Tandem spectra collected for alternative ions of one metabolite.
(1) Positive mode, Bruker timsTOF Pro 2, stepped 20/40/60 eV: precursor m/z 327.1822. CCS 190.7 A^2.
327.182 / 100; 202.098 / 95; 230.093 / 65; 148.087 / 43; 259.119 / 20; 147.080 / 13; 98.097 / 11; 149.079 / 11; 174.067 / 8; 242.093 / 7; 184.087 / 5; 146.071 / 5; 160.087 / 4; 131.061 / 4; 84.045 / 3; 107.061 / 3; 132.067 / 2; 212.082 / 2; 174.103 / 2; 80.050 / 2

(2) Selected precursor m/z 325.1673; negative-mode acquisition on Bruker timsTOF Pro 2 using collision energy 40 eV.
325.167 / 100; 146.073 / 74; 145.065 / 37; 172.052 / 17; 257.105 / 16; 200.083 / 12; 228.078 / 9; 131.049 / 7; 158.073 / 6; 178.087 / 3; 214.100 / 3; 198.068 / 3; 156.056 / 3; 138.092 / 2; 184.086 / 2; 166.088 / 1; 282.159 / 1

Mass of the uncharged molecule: 326.1749 from 327.1822 as [M+H]+; 326.1746 from 325.1673 as [M-H]-.
Formula: C18H22N4O2
Fragments: from the [M+H]+ precursor, 259.119 C13H15N4O2+, 230.093 C12H12N3O2+, 202.098 C11H12N3O+, 148.087 C8H10N3+, 98.097 C6H12N+
Smiles: Cc1nc2cc(NC(=O)C3CC(=O)N(C4CCCC4)C3)ccc2[nH]1
Name: 1-cyclopentyl-N-(2-methyl-1H-1,3-benzodiazol-5-yl)-5-oxopyrrolidine-3-carboxamide
